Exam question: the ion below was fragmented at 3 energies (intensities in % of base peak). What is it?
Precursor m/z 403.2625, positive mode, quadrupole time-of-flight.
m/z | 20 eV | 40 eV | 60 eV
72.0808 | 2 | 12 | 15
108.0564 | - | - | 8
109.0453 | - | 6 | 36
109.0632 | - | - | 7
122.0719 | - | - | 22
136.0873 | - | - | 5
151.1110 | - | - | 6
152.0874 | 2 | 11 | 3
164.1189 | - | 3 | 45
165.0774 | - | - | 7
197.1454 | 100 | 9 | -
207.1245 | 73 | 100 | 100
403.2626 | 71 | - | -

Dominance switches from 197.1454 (C11H18FN2+) to 207.1245 (C10H15N4O+) across the collision energy range.
Q: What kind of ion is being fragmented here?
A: [M+H]+
Q: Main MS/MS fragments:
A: 207.1245 C10H15N4O+, 197.1454 C11H18FN2+, 152.0874 C9H11FN+, 109.0453 C7H6F+, 72.0808 C4H10N+
Q: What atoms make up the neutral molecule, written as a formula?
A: C21H31FN6O
Q: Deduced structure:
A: CN(C)CCN(Cc1ccc(F)cc1)C(=O)NCCc1nnc2n1CCCCC2
